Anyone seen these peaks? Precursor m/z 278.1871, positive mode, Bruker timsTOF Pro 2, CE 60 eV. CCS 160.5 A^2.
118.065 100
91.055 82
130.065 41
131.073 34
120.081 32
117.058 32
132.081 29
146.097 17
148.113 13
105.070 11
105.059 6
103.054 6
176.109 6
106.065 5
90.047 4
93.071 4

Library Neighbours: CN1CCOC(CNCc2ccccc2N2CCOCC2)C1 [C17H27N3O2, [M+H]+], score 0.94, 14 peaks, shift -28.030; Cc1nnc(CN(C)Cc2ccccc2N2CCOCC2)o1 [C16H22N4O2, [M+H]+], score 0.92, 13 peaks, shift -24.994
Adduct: [M+H]+
Candidate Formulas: C8H23N9S (+0.4 ppm), C15H23N3O2 (+2.9 ppm), C13H28NO3P (-3.1 ppm), C8H20FN9O (+8.4 ppm); 8 CHNOPSFCl formulas within 10 ppm
Formula: C15H23N3O2
Fragments: 130.065 C9H8N+, 118.065 C8H8N+, 91.055 C7H7+
Diagnostic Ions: 91.055 = benzyl/tropylium
Smiles: CC(N)C(=O)N(C)Cc1ccccc1N1CCOCC1
